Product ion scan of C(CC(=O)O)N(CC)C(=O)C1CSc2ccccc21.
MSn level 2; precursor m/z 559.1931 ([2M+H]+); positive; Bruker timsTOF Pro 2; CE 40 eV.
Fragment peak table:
(100.076,32) "C5H10NO+"
(118.087,416) "C5H12NO2+"
(135.027,198) "C8H7S+"
(161.006,71) "C9H5OS+"
(220.080,67) "C12H14NOS+"
(262.090,177) "C14H16NO2S+"
(280.101,999) "C14H18NO3S+"
Ion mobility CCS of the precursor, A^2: 212.5
